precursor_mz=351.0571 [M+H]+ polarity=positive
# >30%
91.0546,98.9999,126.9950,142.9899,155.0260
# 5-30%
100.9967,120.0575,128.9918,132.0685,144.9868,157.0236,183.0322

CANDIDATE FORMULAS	C16H15ClN2O3S (+1.8 ppm), C13H14Cl2F2N4O (-4.1 ppm), C9H15ClF3N4O3P (-6.9 ppm), C17H5F3N6 (-8.4 ppm); 135 CHNOPSFCl formulas within 10 ppm
FORMULA	C16H15ClN2O3S
PRECURSOR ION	C16H16ClN2O3S+
FRAGMENTS	155.0260 C8H8ClO+, 126.9950 C6H4ClO+, 91.0546 C7H7+
GROUPS	benzene ring, imidazole, aryl chloride
SMILES	c1cccc2c1nc(C)n2S(=O)(=O)c1ccc(Cl)c(OCC)c1
INSTRUMENT	Bruker timsTOF Pro 2
COLLISION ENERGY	40 eV
CCS	177.2
